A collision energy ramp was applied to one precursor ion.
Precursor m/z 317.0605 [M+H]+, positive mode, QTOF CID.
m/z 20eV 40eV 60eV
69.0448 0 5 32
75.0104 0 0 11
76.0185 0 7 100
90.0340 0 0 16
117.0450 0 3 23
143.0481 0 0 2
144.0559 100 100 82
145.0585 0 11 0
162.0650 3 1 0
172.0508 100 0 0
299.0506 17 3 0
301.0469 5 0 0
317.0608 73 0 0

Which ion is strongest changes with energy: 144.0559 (C8H6N3+) at the low end, 76.0185 (C5H2N+) at the high end.
formula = C15H10ClFN4O
smiles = O=C(Nc1cc(F)cc(Cl)c1)c1cc(-n2cccn2)ccn1
